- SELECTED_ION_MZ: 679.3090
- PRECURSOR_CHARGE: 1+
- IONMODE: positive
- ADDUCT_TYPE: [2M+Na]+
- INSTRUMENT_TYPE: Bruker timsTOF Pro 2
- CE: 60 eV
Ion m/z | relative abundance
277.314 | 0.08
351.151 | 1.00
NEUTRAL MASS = 328.1587
FORMULA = C19H21FN2O2
RDBE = 10
